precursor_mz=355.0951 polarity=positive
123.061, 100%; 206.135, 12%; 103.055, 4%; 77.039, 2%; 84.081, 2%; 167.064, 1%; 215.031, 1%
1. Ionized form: [M+H]+
2. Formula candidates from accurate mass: C16H19FN2O2S2 (+1.8 ppm), C13H17F3N2O4S (+4.8 ppm), C11H14N8O4S (+5.5 ppm), C9H20F2N2O8S (-8.5 ppm); 126 CHNOPSFCl formulas within 10 ppm
3. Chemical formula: C16H19FN2O2S2
4. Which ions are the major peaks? 123.061 C8H8F+
5. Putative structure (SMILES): Cc1ccc(CS(=O)(=O)N2CCCCC2c2nccs2)cc1F
6. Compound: 1-[(3-fluoro-4-methylphenyl)methanesulfonyl]-2-(1,3-thiazol-2-yl)piperidine
7. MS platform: Bruker timsTOF Pro 2
8. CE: 40 eV
9. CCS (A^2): 174.2
